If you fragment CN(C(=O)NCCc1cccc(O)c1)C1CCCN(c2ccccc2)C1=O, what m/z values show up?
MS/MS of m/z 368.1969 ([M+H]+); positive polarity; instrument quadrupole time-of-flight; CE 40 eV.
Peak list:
strong (>30%): 84.081 [C5H10N+] 121.066 [C8H9O+] 155.082 [C7H11N2O2+]
medium (5-30%): 93.070 [C7H9+] 103.055 [C8H7+] 112.076 [C6H10NO+] 113.035 [C4H5N2O2+] 158.061 [C10H8NO+] 164.072 [C9H10NO2+] 176.071 [C10H10NO2+] 215.082 [C12H11N2O2+] 216.090 [C12H12N2O2+] 218.118 [C13H16NO2+] 233.093 [C12H13N2O3+] 275.140 [C15H19N2O3+]
weak (<5%): 77.039 [C6H5+]
Collision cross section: 181.3
